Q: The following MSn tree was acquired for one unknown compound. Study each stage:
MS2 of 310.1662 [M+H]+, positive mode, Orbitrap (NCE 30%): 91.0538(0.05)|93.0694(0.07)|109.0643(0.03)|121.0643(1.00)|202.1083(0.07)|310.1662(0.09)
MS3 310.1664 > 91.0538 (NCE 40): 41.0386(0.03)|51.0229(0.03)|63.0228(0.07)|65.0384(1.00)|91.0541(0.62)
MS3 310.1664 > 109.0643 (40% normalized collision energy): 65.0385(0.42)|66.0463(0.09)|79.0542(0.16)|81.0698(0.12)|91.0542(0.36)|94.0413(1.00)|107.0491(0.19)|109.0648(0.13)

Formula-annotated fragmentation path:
C17H20N5O+ -(C10H13N5O)-> C7H7+
C17H20N5O+ -(C10H11N5)-> C7H9O+
formula: C17H19N5O
smiles: c1(CNc2cc(-n3nc(C)cc3C)ncn2)ccccc1OC
